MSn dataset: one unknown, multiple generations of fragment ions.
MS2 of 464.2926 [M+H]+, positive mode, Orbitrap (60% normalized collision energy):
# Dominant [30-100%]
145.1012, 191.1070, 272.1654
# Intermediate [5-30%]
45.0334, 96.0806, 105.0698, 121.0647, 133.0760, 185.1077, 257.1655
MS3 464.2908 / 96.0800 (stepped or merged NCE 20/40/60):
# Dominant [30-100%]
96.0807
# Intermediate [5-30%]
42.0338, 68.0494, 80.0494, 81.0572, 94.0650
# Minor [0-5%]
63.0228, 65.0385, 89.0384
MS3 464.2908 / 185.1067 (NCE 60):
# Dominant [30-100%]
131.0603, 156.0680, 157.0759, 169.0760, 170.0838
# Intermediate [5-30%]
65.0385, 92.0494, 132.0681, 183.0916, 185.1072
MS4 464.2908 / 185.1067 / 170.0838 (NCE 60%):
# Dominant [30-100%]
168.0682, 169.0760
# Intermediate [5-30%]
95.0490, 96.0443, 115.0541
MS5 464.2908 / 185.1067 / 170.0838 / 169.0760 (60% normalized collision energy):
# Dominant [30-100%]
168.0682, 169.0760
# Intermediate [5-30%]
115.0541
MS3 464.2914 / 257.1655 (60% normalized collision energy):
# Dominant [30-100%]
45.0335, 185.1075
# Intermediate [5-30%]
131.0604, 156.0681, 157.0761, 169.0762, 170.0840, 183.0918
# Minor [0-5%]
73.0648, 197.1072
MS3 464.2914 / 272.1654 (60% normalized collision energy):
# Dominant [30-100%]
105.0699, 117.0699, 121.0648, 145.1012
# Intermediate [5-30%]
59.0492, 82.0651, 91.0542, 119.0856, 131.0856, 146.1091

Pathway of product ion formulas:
C28H38N3O3+, minus C22H28N2O3 gives C6H10N+
C28H38N3O3+, minus C16H25NO3 gives C12H13N2+, minus CH3 gives C11H10N2+, minus H gives C11H9N2+
C28H38N3O3+, minus C12H17NO2 gives C16H21N2O+
C28H38N3O3+, minus C11H16N2O gives C17H22NO2+
- What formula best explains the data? C28H37N3O3
- What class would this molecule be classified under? Organoheterocyclic compounds / Benzimidazoles
- Suggested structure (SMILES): CCOCCn1c(C2CCN(CCc3ccc(C(C)(C)C(=O)O)cc3)CC2)nc2ccccc21
- Name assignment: Bilastine
